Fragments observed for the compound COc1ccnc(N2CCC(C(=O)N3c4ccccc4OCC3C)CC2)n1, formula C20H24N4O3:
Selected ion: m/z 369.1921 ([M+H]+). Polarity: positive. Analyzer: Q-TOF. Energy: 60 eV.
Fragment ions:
Mz = np.array([82.029,95.061,108.045,109.040,120.045,121.078,123.092,138.067,150.067,152.082,163.075,164.083,176.083,178.098,190.099,192.114])
RelativeIntensity = np.array([5.2,9.5,7.0,75.1,7.4,5.0,5.3,100.0,11.4,4.5,5.0,66.8,16.3,8.1,11.9,23.0])
ann = ["C4H4NO+","C5H7N2+","C6H6NO+","C5H5N2O+","C7H6NO+","","C7H11N2+","C6H8N3O+","C7H8N3O+","C7H10N3O+","","C8H10N3O+","C9H10N3O+","C9H12N3O+","C10H12N3O+","C10H14N3O+"]
Ion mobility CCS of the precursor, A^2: 189.5
